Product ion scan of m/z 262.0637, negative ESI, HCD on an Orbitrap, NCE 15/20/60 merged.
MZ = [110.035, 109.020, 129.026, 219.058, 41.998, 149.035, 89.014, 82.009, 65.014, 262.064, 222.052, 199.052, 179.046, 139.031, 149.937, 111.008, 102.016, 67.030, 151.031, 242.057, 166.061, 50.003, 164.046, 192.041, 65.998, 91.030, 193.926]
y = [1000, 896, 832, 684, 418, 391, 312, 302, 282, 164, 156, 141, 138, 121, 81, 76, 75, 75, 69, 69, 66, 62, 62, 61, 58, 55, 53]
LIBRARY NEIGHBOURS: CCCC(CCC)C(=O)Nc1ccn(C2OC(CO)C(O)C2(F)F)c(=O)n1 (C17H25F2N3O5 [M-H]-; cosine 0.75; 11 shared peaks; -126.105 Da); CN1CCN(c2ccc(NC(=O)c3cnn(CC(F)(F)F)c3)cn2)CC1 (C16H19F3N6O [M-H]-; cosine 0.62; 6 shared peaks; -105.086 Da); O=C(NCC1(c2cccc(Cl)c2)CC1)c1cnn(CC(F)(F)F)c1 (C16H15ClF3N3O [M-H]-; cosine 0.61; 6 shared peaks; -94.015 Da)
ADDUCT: [M-H]-
CANDIDATE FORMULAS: C13H14NO3P (-0.6 ppm), C6H16Cl2FN5O (-2.3 ppm), C9H11F2N3O4 (-3.0 ppm); 16 CHNOPSFCl formulas within 5 ppm
FORMULA: C9H11F2N3O4
CLASS: Nucleosides, nucleotides, and analogues > Pyrimidine nucleosides > Pyrimidine 2-deoxyribonucleosides
NAME: gemcitabine
SMILES: Nc1ccn(C2OC(CO)C(O)C2(F)F)c(=O)n1
MAIN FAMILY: Trichocomaceae
